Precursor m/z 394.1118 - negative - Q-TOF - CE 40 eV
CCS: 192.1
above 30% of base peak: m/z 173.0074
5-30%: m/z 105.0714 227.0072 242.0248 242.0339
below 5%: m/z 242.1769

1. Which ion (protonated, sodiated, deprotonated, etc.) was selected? [M+HCOO]-
2. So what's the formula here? C18H20FNO3S
3. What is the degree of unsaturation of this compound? 9
4. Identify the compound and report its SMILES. Cc1cccc(CC(=O)NC(C)c2ccc(S(C)(=O)=O)c(F)c2)c1
5. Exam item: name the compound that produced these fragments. N-[1-(3-fluoro-4-methanesulfonylphenyl)ethyl]-2-(3-methylphenyl)acetamide
